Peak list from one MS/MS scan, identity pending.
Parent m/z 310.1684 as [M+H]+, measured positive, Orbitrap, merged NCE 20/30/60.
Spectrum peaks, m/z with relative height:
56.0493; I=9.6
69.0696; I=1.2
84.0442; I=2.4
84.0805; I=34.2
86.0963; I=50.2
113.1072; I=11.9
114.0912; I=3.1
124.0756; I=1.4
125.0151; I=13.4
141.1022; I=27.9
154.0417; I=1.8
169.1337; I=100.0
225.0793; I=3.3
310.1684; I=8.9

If [M+H]+ is correct, the neutral compound is 310.1684 - 1.0073 = 309.1611 Da.
formula_candidates=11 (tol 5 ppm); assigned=C16H24ClN3O; error=+1.1 ppm; rdbe=6
Peak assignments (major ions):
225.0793 C11H14ClN2O+, loss of piperidine (C5H11N)
169.1337 C9H17N2O+, loss of C7H8ClN
141.1022 C7H13N2O+, loss of C9H12ClN
125.0151 C7H6Cl+, loss of C9H19N3O; chlorobenzyl
114.0912 C6H12NO+, loss of C10H13ClN2
113.1072 C6H13N2+, loss of C10H12ClNO
86.0963 C5H12N+, loss of C11H13ClN2O
84.0805 C5H10N+, loss of C11H15ClN2O; tetrahydropyridinium (piperidine type)
56.0493 C3H6N+, loss of C13H19ClN2O
Explained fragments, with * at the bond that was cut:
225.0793 *C(=O)C(N)CCNCc1ccc(Cl)cc1
169.1337 *CCC(N)C(=O)N1CCCCC1
141.1022 *C(N)C(=O)N1CCCCC1
125.0151 *Cc1ccc(Cl)cc1
The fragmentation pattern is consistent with NC(CCNCc1ccc(Cl)cc1)C(=O)N1CCCCC1, formula C16H24ClN3O.
